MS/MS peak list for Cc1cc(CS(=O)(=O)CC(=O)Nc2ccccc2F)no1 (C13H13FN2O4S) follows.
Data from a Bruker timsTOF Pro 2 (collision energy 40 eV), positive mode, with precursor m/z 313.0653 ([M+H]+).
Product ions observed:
* (96.0451,100)
* (112.0564,25)
* (202.0175,17)
* (97.0525,12)
* (135.0494,6)
* (82.0293,3)
* (187.0687,3)
* (152.0503,2)
CCS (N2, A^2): 164.2
